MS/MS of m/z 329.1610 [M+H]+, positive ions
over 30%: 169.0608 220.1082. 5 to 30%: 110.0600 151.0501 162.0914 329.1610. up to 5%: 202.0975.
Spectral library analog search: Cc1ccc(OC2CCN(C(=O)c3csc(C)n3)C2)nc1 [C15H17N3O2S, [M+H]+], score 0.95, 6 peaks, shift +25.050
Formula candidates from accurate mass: C9H22ClFN8O2 (-0.3 ppm), C17H20N4O3 (+0.6 ppm), C13H25FO8 (+1.2 ppm), C15H22F2N4S (+1.2 ppm), C11H26Cl2N6O (-2.4 ppm); 22 CHNOPSFCl formulas within 5 ppm
Elemental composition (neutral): C17H20N4O3
SMILES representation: Cc1cccc(OC2CCN(C(=O)c3cc4n(n3)CCCO4)C2)n1
Instrument: Orbitrap ID-X
CE: 30% (normalized)
